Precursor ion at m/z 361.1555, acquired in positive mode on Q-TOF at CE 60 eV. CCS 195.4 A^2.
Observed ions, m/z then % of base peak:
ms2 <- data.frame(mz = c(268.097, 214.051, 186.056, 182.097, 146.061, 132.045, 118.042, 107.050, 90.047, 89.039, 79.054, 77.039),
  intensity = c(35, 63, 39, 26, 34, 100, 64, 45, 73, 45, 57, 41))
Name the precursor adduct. [M+H]+. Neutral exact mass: 360.1474. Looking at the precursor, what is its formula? C22H21N2O3+. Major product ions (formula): 214.051 C12H8NO3+; 132.045 C8H6NO+; 118.042 C8H6O+; 90.047 C7H6+; 79.054 C6H7+. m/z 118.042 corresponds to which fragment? C8H6O+. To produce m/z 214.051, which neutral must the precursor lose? C10H13N. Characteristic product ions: 77.039 = phenyl. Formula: C22H20N2O3. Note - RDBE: 14. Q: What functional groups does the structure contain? amide, imide, benzene ring. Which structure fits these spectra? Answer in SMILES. O=C(Nc1ccccc1)c1ccc(CN2C(=O)C3CC=CCC3C2=O)cc1. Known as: 4-[(1,3-dioxo-2,3,3a,4,7,7a-hexahydro-1H-isoindol-2-yl)methyl]-N-phenylbenzamide.
